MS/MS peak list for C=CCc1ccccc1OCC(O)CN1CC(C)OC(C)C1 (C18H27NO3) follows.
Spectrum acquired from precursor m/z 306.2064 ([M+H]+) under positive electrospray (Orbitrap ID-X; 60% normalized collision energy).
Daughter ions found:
strong (>30%): 128.1065 [C7H14NO+] 70.0647 [C4H8N+]
medium (5-30%): 91.0538 [C7H7+] 110.0960 [C7H12N+] 98.0959 [C6H12N+] 71.0726 [C4H9N+] 84.0804 [C5H10N+] 42.0337 [C2H4N+] 114.0909 [C6H12NO+] 59.0488 [C3H7O+] 107.0488 [C7H7O+] 72.0804 [C4H10N+]
